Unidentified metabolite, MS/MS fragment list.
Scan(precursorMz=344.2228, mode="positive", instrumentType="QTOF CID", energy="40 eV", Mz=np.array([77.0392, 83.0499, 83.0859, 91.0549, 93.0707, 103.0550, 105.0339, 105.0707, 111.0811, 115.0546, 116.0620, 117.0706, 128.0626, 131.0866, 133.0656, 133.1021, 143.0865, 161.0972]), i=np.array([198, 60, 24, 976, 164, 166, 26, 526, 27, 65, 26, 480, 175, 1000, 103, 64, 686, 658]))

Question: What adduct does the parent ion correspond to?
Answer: [M+H]+
Question: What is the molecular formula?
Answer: C21H29NO3
Question: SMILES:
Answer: c1(C2(C(=O)NC3CC(OCC)C34CCC4)CCOCC2)ccccc1
Question: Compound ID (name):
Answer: N-{3-ethoxyspiro[3.3]heptan-1-yl}-4-phenyloxane-4-carboxamide
